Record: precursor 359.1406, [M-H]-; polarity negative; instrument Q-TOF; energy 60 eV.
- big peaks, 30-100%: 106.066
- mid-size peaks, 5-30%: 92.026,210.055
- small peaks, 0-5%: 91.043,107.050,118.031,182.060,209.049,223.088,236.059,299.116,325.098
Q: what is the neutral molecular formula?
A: C22H20N2O3
Q: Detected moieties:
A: amide, methoxy, benzene ring
Q: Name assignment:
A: 3-methoxy-N-{2-[(3-methylphenyl)carbamoyl]phenyl}benzamide
Q: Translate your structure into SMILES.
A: COc1cccc(C(=O)Nc2ccccc2C(=O)Nc2cccc(C)c2)c1
